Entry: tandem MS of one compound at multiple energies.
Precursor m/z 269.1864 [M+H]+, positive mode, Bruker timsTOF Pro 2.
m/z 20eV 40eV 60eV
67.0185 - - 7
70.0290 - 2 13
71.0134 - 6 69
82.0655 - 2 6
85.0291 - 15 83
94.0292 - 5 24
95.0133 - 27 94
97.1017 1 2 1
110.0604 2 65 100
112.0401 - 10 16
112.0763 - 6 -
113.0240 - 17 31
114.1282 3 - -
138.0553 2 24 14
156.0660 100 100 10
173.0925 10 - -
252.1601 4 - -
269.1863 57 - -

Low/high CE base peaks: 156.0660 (C7H10NO3+) / 110.0604 (C6H8NO+).
FRAGMENTS: 156.0660 C7H10NO3+, 138.0553 C7H8NO2+, 113.0240 C5H5O3+, 112.0401 C5H6NO2+, 110.0604 C6H8NO+, 95.0133 C5H3O2+, 94.0292 C5H4NO+, 85.0291 C4H5O2+
FORMULA: C14H24N2O3
SMILES: O=C(O)C1CC1C(=O)NCCNC1CCCCCC1
NAME: rac-(1R,2R)-2-{[2-(cycloheptylamino)ethyl]carbamoyl}cyclopropane-1-carboxylic acid
